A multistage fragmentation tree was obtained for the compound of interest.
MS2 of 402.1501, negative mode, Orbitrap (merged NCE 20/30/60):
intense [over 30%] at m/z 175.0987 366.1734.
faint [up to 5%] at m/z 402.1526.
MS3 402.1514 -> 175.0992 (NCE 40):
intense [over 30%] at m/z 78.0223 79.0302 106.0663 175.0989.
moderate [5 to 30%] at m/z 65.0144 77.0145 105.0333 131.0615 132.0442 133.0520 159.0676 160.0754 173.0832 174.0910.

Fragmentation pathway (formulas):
C20H22ClFN5O- -(C11H11ClFNO)-> C9H11N4-
- What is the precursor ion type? [M+Cl]-
- What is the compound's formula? C20H22FN5O
- Resolved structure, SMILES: C1C(NC(=O)Nc2ccc3nnc(C(C)C)n3c2)CC1c1cccc(F)c1
